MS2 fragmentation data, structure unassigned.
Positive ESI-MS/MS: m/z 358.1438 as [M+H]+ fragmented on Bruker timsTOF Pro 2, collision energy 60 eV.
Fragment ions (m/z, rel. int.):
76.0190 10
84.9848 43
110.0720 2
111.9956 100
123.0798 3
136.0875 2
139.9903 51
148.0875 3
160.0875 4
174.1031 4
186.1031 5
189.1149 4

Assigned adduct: [M+H]+. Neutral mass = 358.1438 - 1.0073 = 357.1365 Da.
Within 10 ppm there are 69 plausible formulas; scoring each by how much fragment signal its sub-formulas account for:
C16H19N7OS -1.8 ppm, 100%
C15H23N3O5S +1.9 ppm, 100%
C18H20ClN5O +2.5 ppm, 100%
The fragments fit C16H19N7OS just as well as C18H20ClN5O, but the true formula is C18H20ClN5O (+2.5 ppm, RDBE 11).
Main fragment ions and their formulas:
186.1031 C11H12N3+, loss of C7H9ClN2O
174.1031 C10H12N3+, loss of C8H9ClN2O
160.0875 C9H10N3+, loss of C9H11ClN2O
139.9903 C6H3ClNO+, loss of C12H18N4
123.0798 C8H11O+, loss of C10H10ClN5
111.9956 C5H3ClN+, loss of C13H18N4O
76.0190 C5H2N+, loss of C13H19ClN4O
Cleaved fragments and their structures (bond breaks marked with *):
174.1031 *C(c1nc(C2CC2)n[nH]1)C(*)C1CC1
139.9903 *C(=O)c1ccncc1Cl
111.9956 *c1ccncc1Cl
76.0190 *c1ccncc1*
In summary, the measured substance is O=C(c1ccncc1Cl)N1CC(c2nc(C3CC3)n[nH]2)C(C2CC2)C1, of composition C18H20ClN5O.
